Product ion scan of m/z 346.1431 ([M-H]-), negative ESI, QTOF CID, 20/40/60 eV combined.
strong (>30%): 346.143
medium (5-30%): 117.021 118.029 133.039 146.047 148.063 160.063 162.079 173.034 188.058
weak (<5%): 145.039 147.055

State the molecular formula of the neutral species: C18H17N7O
What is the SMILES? CN(CC(=O)NCc1cccc2cccnc12)c1ncnc2nc[nH]c12
